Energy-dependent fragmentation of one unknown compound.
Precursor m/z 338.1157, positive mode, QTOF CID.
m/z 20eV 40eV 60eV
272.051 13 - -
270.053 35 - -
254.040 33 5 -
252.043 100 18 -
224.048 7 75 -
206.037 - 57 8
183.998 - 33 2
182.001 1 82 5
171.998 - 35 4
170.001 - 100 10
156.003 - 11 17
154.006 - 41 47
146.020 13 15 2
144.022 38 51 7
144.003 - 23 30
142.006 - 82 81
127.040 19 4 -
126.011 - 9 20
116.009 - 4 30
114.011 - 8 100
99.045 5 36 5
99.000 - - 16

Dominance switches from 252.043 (C12H11ClNO3+) to 114.011 (C5H5ClN+) across the collision energy range.
{"adduct": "[M+H]+", "fragments": "270.053 C12H13ClNO4+; 252.043 C12H11ClNO3+; 224.048 C11H11ClNO2+; 206.037 C11H9ClNO+; 182.001 C8H5ClNO2+; 170.001 C7H5ClNO2+; 154.006 C7H5ClNO+; 144.022 C6H7ClNO+", "formula": "C17H20ClNO4", "smiles": "O=C(O)C1CC(C(=O)Nc2cc(Cl)ccc2OC2CCCC2)C1"}
